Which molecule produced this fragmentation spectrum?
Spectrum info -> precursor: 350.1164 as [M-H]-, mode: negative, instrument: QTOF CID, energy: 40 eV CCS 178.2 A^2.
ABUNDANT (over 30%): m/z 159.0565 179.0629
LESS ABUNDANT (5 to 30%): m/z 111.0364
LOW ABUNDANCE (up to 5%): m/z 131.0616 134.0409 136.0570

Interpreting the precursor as [M-H]- gives M = 350.1164 + 1.0073, i.e. 351.1237 Da.
78 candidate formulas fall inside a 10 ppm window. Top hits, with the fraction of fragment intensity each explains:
C16H18FN3O5 +1.8 ppm, 100%
C17H14FN7O -2.0 ppm, 100%
C12H17N9O2S +3.1 ppm, 100%
Coverage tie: C16H18FN3O5 and C17H14FN7O. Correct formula C16H18FN3O5, mass error +1.8 ppm, RDBE 9.
Main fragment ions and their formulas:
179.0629 C9H8FN2O-, loss of C7H9NO4
159.0565 C9H7N2O-, loss of C7H10FNO4
136.0570 C8H7FN-, loss of C8H10N2O5
Which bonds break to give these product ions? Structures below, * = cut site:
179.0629 *c1cc(N2CCNC2=O)ccc1F
159.0565 *c1ccc(N2CCNC2=O)cc1*
The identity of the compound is O=C(O)CC1COCCN1C(=O)c1cc(N2CCNC2=O)ccc1F, formula C16H18FN3O5.
